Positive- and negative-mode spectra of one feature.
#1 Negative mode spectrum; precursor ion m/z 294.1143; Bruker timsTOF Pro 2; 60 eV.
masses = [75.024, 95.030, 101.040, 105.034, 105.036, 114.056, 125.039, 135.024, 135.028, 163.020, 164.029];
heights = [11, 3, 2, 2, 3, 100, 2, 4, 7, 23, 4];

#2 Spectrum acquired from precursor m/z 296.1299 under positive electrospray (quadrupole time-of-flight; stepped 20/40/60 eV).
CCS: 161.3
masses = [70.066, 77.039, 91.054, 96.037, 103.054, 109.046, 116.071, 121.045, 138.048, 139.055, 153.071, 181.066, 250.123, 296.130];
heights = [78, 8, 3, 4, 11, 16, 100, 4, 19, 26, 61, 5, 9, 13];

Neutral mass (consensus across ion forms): 295.1216 from 294.1143 as [M-H]-; 295.1226 from 296.1299 as [M+H]+
1. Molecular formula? C15H18FNO4
2. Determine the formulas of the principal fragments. from the [M+H]+ precursor, 153.071 C9H10FO+; 139.055 C8H8FO+; 138.048 C8H7FO+; 116.071 C5H10NO2+; 70.066 C4H8N+
3. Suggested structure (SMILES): COc1cccc(CCC(=O)N2CCCC2C(=O)O)c1F
